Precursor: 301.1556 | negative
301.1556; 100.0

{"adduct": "[M-H]-", "formula": "C17H22N2O3", "rdbe": "8", "instrument": "Orbitrap ID-X", "collision_energy": "NCE 20"}
